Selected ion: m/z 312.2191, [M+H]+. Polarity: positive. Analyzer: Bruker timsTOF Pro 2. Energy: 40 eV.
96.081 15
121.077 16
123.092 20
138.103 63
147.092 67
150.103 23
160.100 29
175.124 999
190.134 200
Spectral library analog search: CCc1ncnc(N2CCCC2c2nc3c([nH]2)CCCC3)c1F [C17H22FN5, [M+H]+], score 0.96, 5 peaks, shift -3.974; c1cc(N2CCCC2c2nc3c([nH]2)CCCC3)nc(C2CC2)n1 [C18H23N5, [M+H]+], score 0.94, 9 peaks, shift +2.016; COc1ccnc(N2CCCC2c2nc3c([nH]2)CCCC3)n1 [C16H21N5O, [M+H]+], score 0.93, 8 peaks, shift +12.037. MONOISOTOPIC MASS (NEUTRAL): 311.2110. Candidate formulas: C15H26FN5O (-1.0 ppm), C18H25N5 (+2.7 ppm), C17H29NO4 (+7.0 ppm); 12 CHNOPSFCl formulas within 10 ppm. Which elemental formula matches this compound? C18H25N5. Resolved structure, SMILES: CC(C)c1nccc(N2CCCC2c2nc3c([nH]2)CCCC3)n1. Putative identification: 2-{1-[2-(propan-2-yl)pyrimidin-4-yl]pyrrolidin-2-yl}-4,5,6,7-tetrahydro-1H-1,3-benzodiazole.
